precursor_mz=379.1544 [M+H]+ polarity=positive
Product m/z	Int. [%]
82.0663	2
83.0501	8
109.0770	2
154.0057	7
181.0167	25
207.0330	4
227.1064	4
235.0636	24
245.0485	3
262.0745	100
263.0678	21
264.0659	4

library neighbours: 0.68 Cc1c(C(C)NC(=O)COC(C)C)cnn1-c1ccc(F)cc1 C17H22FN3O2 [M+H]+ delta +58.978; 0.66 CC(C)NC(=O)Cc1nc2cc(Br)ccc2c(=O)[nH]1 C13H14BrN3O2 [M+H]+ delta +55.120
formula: C18H23ClN4O3
rdbe: 9
smiles: CC(C)(CC(N)=O)NC(=O)C1CCN(c2noc3ccc(Cl)cc23)CC1
instrument: Bruker timsTOF Pro 2
collision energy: 40 eV
ccs: 185.7
